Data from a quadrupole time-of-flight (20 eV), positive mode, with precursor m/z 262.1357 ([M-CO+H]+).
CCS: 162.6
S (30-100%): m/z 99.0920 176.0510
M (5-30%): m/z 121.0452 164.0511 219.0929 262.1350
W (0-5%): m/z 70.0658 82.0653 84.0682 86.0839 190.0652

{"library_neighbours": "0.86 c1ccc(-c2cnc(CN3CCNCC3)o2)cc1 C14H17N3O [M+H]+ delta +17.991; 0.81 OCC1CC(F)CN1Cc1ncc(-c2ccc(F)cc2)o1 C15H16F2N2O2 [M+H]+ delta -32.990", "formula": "C15H16FN3O2", "precursor_ion": "C14H17FN3O+", "smiles": "c1(F)cccc(-c2cnc(CN3CCNC(=O)C3C)o2)c1"}
